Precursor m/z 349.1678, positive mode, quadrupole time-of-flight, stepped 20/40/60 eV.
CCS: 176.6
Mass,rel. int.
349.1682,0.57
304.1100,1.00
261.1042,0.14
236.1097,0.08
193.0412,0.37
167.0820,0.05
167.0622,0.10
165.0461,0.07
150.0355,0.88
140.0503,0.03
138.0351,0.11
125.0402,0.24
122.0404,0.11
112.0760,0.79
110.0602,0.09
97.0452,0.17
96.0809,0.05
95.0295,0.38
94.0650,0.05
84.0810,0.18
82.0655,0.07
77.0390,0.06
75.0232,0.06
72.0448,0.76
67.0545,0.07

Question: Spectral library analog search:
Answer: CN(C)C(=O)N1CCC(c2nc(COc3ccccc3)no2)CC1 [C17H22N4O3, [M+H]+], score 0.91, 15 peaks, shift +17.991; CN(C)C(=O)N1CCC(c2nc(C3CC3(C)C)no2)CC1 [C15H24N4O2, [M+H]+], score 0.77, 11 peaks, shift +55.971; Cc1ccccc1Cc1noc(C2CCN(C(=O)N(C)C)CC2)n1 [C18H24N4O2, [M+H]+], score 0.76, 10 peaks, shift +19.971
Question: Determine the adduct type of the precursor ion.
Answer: [M+H]+
Question: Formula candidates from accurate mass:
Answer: C11H27Cl2FN6O (-0.6 ppm), C18H25N2O3P (+0.7 ppm), C17H21FN4O3 (+2.2 ppm), C12H27F3N4S2 (-6.9 ppm), C19H24O6 (+9.3 ppm); 59 CHNOPSFCl formulas within 10 ppm
Question: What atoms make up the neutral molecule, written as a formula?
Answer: C17H21FN4O3
Question: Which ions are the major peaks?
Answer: 304.1100 C15H15FN3O3+, 112.0760 C6H10NO+, 72.0448 C3H6NO+
Question: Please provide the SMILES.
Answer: CN(C)C(=O)N1CCC(c2nc(COc3cccc(F)c3)no2)CC1
Question: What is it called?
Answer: 4-{3-[(3-fluorophenoxy)methyl]-1,2,4-oxadiazol-5-yl}-N,N-dimethylpiperidine-1-carboxamide
